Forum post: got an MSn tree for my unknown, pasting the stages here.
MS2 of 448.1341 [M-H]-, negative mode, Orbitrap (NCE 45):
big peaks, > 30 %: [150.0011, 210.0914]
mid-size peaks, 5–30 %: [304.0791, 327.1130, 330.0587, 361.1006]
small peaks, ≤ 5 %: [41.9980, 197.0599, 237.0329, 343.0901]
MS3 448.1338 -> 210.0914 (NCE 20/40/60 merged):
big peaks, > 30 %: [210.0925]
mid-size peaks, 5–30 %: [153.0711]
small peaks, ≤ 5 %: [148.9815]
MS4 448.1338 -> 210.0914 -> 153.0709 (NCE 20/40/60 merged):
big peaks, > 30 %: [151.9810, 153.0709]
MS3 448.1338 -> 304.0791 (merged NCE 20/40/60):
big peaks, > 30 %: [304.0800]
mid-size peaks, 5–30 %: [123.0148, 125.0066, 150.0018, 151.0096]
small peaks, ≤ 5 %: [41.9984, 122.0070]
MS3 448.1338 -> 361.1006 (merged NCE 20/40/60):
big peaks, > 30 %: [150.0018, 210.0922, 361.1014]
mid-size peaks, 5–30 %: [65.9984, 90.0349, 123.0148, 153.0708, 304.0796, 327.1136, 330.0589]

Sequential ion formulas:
C24H22N3O4S- -(C5H8N2O3)-> C19H14NOS-
C24H22N3O4S- -(C3H5NO2)-> C21H17N2O2S-
Best-fit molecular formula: C24H23N3O4S. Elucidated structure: C(=O)(Nc1sc2c(c1C(=O)NC)CCN(C(=O)OC)C2)c1ccc(-c2ccccc2)cc1.
